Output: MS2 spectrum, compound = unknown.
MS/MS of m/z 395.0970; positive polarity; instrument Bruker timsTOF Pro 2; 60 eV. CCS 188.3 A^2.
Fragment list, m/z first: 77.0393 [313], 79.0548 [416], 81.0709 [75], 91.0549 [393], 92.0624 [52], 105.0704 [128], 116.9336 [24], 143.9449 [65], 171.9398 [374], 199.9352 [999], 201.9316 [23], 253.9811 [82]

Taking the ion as [M+H]+, the neutral mass is 395.0970 - 1.0073 = 394.0897 Da.
Allowing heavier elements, C18H23BrN2O3 fits at +1.3 ppm (RDBE 8).
What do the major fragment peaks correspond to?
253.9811 C10H9BrNO2+, loss of C8H15NO
199.9352 C6H3BrNO2+, loss of C12H21NO
171.9398 C5H3BrNO+, loss of C13H21NO2
105.0704 C8H9+, loss of C10H15BrN2O3
91.0549 C7H7+, loss of C11H17BrN2O3
79.0548 C6H7+, loss of C12H17BrN2O3
77.0393 C6H5+, loss of C12H19BrN2O3
We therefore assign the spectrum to O=C(NC1CCOC(C2CC2)C1)c1cc(Br)cnc1OCC1CC1, a compound of formula C18H23BrN2O3.
